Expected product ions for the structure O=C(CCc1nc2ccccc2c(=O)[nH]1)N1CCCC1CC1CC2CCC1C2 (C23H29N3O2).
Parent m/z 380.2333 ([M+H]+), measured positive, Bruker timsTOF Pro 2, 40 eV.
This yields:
strong (>30%): 201.066 [C11H9N2O2+]
medium (5-30%): 173.072 [C10H9N2O+] 180.175 [C12H22N+]
weak (<5%): 121.102 [C9H13+]
Collision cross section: 199.9
